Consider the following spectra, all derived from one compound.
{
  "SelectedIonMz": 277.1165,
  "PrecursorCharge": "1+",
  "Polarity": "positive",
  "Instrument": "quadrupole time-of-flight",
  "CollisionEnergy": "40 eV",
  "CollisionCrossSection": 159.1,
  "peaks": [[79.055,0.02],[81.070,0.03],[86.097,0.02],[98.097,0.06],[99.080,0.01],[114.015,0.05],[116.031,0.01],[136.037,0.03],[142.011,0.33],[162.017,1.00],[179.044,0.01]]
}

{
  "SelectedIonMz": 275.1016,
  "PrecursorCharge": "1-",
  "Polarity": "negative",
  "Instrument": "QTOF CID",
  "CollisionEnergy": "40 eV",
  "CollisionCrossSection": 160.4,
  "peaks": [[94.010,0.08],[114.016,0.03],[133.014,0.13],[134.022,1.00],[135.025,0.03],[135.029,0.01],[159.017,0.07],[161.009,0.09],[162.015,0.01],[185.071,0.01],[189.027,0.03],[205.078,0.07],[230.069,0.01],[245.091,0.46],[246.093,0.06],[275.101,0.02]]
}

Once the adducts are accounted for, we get 276.1092 from 277.1165 as [M+H]+, 276.1089 from 275.1016 as [M-H]-.
formula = C12H15F3N2O2
fragments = from the [M-H]- precursor, 245.091 C11H12F3N2O-, 161.009 C6H2F3NO-, 134.022 C5H3F3N-, 133.014 C5H2F3N-, 94.010 C5HFN-
smiles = CCC1(CNC(=O)c2ccc(C(F)(F)F)[nH]2)COC1
